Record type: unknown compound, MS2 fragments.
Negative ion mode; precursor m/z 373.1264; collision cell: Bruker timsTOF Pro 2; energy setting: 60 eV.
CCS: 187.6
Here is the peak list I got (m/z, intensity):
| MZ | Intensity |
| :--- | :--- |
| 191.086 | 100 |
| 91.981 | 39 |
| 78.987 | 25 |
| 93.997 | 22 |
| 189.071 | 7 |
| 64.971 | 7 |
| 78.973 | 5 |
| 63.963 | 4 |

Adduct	[M-H]-
Fragments	191.086 C7H15N2O2S-; 91.981 CH2NO2S-; 78.987 CH3O2S-
Formula	C16H26N2O4S2
Rdbe	5
Groups	sulfonamide, benzene ring, piperidine
Smiles	CCc1ccc(CS(=O)(=O)N2CCCCC2CNS(C)(=O)=O)cc1
